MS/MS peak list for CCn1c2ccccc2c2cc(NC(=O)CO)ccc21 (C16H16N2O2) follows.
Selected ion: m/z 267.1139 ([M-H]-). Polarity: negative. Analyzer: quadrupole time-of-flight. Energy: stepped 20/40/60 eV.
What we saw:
180.0696 / 1.00 C12H8N2-
207.0566 / 0.06 C13H7N2O-
209.1087 / 0.69 C14H13N2-
238.0750 / 0.02 C14H10N2O2-
267.1146 / 0.52 C16H15N2O2-
Ion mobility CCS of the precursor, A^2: 168.2
